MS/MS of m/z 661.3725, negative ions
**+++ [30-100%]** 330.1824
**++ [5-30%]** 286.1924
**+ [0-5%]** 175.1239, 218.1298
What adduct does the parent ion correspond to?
[2M-H]-
Molecular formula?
C18H25N3O3
Structural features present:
carboxylic acid; amide; pyridine; piperidine; pyrrolidine
SMILES:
CC1CCCCN1c1cc(C(=O)N2CCC(C)(C(=O)O)C2)ccn1
Which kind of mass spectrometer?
Bruker timsTOF Pro 2
CE:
stepped 20/40/60 eV
CCS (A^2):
264.1
